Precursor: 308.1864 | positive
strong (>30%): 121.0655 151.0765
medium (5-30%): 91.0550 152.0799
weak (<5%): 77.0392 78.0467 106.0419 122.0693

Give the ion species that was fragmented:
[M+H]+
What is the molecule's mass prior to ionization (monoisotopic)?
307.1784
Candidate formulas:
C17H25NO4 (+2.5 ppm), C15H27F2NOS (+3.2 ppm), C15H30FNS2 (-4.1 ppm), C12H23F2N5O2 (-9.3 ppm); 15 CHNOPSFCl formulas within 10 ppm
What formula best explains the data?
C17H25NO4
Write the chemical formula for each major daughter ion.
151.0765 C9H11O2+, 121.0655 C8H9O+, 91.0550 C7H7+
Loss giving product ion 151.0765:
C8H15NO2
SMILES:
COc1ccc(CN(C)C(=O)C2CCCOC2C)c(OC)c1
Which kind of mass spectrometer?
Bruker timsTOF Pro 2
Collision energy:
40 eV
CCS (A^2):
170.7
